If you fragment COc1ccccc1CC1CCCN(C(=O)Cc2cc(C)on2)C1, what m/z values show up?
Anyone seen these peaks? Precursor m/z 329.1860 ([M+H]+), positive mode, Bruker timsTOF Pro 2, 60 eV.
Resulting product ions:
65.039	3	C5H5+
77.039	4	C6H5+
79.054	4	C6H7+
91.055	100	C7H7+
93.071	8	C7H9+
96.045	12	C5H6NO+
105.070	4	C8H9+
107.050	3	C7H7O+
115.055	4	C9H7+
117.071	3	C9H9+
121.066	25	C8H9O+
124.040	3	C6H6NO2+
132.057	3	C9H8O+
147.081	8	C10H11O+
Collision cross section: 175.6
